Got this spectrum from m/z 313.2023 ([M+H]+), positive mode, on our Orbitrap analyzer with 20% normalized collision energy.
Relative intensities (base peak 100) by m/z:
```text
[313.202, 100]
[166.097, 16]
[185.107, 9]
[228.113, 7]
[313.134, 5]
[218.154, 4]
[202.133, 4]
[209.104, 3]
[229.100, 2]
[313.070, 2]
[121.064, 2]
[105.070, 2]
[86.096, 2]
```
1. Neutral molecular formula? C18H24N4O
2. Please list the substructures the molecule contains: urea; benzene ring; pyrazole
3. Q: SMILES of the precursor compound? Cn1nccc1-c1ccc(CCNC(=O)NC2CCCC2)cc1
